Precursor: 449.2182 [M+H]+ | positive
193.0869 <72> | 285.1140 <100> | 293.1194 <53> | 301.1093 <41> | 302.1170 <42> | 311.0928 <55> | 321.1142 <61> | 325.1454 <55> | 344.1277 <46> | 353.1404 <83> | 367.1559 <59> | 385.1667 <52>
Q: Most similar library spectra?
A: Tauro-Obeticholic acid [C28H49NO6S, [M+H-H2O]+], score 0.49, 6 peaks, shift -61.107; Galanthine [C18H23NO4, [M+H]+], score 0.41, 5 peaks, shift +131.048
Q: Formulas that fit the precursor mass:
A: C18H38Cl2N2O6 (+0.5 ppm), C20H37ClF3O3P (-2.6 ppm), C24H32O8 (+2.7 ppm), C15H29FN10O3S (-4.4 ppm); 83 CHNOPSFCl formulas within 5 ppm
Q: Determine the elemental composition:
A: C24H32O8
Q: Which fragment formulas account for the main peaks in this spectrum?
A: 367.1559 C22H23O5+; 353.1404 C21H21O5+; 325.1454 C20H21O4+; 285.1140 C17H17O4+; 193.0869 C11H13O3+
Q: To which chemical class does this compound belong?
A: Organooxygen compounds
Q: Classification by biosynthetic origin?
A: Shikimates and Phenylpropanoids / Lignans / Neolignans
Q: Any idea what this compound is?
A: Asatone
Q: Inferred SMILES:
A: C=CCC1=CC2(OC)C(=O)C(OC)(OC)C1C1C(OC)(OC)C(=O)C(OC)=CC12CC=C
Q: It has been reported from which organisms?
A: Asarum hexalobum, Asarum tamaense and others
Q: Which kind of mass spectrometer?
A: Orbitrap ID-X
Q: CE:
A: NCE 20%
